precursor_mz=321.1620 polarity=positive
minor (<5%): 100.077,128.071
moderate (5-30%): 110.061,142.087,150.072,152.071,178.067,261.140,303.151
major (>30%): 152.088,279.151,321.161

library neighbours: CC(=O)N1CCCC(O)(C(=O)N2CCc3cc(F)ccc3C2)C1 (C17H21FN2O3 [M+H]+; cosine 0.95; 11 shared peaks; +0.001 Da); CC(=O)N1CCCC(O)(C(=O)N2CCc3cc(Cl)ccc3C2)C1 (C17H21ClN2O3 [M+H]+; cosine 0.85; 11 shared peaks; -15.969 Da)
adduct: [M+H]+
candidate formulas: C12H25ClN6S (-0.8 ppm), C17H21FN2O3 (+3.4 ppm), C17H24N2O2S (-3.5 ppm), C17H24ClF3 (+8.9 ppm); 36 CHNOPSFCl formulas within 10 ppm
formula: C17H21FN2O3
neutral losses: C2H2O (ketene) to 279.151
smiles: CC(=O)N1CCCC(O)(C(=O)N2CCc3cccc(F)c3C2)C1
instrument: Bruker timsTOF Pro 2
collision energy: 20 eV
ccs: 170.7
